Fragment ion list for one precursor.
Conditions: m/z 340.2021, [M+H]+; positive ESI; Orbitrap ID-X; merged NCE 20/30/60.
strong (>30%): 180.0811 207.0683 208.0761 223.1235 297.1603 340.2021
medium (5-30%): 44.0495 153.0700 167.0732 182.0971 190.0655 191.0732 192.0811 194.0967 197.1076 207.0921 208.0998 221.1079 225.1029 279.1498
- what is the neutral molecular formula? C20H25N3O2
- Molecular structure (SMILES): CCC(CO)NC(=O)C1C=C2c3cccc4[nH]cc(c34)CC2N(C)C1
- Compound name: methylergonovine
